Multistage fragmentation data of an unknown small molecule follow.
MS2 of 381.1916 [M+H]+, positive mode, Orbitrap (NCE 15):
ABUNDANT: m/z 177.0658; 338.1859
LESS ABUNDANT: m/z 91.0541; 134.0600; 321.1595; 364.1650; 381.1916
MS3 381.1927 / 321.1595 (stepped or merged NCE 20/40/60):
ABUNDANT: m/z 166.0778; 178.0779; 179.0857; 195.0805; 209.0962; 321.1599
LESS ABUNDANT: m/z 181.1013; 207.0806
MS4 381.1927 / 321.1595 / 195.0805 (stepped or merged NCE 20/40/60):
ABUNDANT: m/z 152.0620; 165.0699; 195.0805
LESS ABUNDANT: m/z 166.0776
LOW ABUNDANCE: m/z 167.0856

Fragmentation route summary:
C21H25N4O3+, minus CH4N2O gives C20H21N2O2+
formula: C21H24N4O3
smiles: NC(=O)NCc1ccc(C(=O)NCC2CC(=O)N(Cc3ccccc3)C2)cc1
